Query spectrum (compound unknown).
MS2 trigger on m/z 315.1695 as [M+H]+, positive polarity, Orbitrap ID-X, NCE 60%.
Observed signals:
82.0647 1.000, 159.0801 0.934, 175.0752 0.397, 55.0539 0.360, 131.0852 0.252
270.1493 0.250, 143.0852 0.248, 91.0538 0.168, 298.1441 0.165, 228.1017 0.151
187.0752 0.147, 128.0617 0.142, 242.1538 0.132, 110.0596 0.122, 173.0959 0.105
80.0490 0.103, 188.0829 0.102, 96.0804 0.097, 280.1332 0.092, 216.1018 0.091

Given [M+H]+, one obtains M = 315.1695 - 1.0073 = 314.1622 Da.
Entry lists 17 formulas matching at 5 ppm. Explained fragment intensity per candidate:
C12H23N6O2P +0.7 ppm, 87%
C11H19FN8O2 +2.3 ppm, 90%
C18H22N2O3 -2.6 ppm, 98%
C9H24FN6O3P -3.0 ppm, 87%
C11H22N8OS -4.8 ppm, 95%
Candidate C18H22N2O3 preferred (-2.6 ppm, RDBE 9); candidates such as C11H22N8OS achieve the same coverage only with more heteroatom kinds.
Peak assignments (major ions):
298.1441 C18H20NO3+, loss of ammonia (H3N)
270.1493 C17H20NO2+, loss of formamide (or NH3 + CO) (CH3NO)
228.1017 C14H14NO2+, loss of C4H9NO
175.0752 C11H11O2+, loss of C7H12N2O
159.0801 C11H11O+, loss of C7H12N2O2
143.0852 C11H11+, loss of C7H12N2O3
131.0852 C10H11+, loss of C8H12N2O3
82.0647 C5H8N+, loss of C13H15NO3
55.0539 C4H7+, loss of C14H16N2O3
Class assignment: Phenylpropanoids and polyketides / Coumarins and derivatives
Annotation: Cc1ccc2c(CN3CCC(C(N)=O)CC3)cc(=O)oc2c1C, C18H22N2O3
